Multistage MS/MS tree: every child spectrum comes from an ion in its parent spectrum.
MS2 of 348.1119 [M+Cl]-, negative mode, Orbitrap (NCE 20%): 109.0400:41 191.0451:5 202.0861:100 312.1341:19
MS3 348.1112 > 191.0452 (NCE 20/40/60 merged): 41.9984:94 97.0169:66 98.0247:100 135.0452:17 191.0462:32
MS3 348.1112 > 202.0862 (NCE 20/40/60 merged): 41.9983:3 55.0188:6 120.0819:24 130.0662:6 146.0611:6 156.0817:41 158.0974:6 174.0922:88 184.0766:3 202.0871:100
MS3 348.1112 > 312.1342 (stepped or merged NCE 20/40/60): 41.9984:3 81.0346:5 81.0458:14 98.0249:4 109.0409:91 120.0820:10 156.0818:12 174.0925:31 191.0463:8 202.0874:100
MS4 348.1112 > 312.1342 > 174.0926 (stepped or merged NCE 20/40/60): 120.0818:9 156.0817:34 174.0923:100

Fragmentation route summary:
C17H19ClN3O3- -(C8H12ClN)-> C9H7N2O3-
C17H19ClN3O3- -(C5H7ClN2O)-> C12H12NO2-
C17H19ClN3O3- -(ClH)-> C17H18N3O3- -(C6H6N2O2)-> C11H12NO-
Question: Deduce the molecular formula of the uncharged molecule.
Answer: C17H19N3O3
Question: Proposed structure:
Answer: Cc1ccc(NC(=O)CCC(=O)NN=Cc2ccco2)c(C)c1
Question: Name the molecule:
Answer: N-(2,4-dimethylphenyl)-4-[2-(2-furylmethylene)hydrazino]-4-oxobutanamide
